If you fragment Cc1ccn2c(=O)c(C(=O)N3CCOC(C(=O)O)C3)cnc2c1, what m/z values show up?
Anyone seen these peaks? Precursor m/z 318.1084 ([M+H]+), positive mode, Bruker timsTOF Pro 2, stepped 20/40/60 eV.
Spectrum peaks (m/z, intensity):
92.0499 74
110.0604 2
119.0607 22 C7H7N2+
133.0763 7 C8H9N2+
161.0714 31 C9H9N2O+
187.0505 52 C10H7N2O2+
189.0661 18 C10H9N2O2+
318.1091 100 C15H16N3O5+
Ion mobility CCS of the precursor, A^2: 172.5
